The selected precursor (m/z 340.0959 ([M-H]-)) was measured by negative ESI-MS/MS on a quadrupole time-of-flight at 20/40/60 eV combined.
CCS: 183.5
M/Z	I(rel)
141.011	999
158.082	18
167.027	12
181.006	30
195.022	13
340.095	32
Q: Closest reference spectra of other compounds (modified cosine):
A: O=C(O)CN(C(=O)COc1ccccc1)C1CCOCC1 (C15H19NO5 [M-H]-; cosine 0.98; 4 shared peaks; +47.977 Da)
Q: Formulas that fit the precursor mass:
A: C16H20ClNO5 (+0.5 ppm), C20H20ClNS (+7.9 ppm), C15H15N7OS (-7.9 ppm); 77 CHNOPSFCl formulas within 10 ppm
Q: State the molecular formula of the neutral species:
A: C16H20ClNO5
Q: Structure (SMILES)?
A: Cc1cc(Cl)ccc1OCC(=O)N(CC(=O)O)C1CCOCC1
